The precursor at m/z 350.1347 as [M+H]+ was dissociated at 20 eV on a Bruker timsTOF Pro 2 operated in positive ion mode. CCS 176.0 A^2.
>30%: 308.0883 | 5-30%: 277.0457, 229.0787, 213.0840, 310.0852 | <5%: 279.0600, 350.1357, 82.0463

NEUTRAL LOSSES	C3H6 (propene) to 308.0883
FORMULA	C14H21F2N3O3S
SMILES	CC(C)N(C)S(=O)(=O)c1ccc(CNC(=O)NCC(F)F)cc1
NAME	3-(2,2-difluoroethyl)-1-({4-[methyl(propan-2-yl)sulfamoyl]phenyl}methyl)urea
